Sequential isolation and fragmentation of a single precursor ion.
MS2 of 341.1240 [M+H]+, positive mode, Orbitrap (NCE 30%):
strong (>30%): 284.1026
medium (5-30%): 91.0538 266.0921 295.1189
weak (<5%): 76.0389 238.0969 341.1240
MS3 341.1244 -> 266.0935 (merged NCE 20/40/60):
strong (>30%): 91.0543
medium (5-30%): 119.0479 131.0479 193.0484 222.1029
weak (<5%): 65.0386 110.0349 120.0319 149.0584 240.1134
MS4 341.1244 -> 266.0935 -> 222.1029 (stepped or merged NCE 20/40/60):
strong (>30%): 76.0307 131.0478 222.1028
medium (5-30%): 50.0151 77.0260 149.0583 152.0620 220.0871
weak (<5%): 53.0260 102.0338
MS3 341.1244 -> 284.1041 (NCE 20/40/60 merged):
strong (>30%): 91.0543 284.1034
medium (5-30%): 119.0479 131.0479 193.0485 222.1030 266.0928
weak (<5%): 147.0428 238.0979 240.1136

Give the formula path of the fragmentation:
C17H17N4O4+ -(C2H5NO2)-> C15H12N3O2+ -(CO2)-> C14H12N3+
Which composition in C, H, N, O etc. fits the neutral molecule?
C17H16N4O4
In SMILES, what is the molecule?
O=C(O)CNC(=O)c1c(=O)cc(CCc2ccccc2)n2[nH]cnc12
Which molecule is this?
Enarodustat
